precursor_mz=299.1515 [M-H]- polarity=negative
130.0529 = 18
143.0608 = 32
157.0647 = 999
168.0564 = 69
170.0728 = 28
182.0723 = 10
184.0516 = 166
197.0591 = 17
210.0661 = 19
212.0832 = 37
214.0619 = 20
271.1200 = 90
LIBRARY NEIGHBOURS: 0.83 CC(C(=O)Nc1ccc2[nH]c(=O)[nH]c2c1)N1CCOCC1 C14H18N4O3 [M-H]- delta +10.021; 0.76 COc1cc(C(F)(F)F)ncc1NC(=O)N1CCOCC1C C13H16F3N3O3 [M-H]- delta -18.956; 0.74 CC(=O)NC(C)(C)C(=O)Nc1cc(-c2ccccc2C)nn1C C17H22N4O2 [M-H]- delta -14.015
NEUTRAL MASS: 300.1586
CANDIDATE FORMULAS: C16H20N4O2 (+0.5 ppm), C8H24N6O4S (+2.7 ppm), C14H25N2O3P (-5.0 ppm), C16H25FO2S (+9.5 ppm); 27 CHNOPSFCl formulas within 10 ppm
FORMULA: C16H20N4O2
RDBE: 9
SMILES: C1CCC1c1nc2cc(NC(=O)C3CNCCO3)ccc2[nH]1
NAME: N-(2-cyclobutyl-1H-1,3-benzodiazol-5-yl)morpholine-2-carboxamide
INSTRUMENT: Bruker timsTOF Pro 2
COLLISION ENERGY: 60 eV
CCS: 181.4
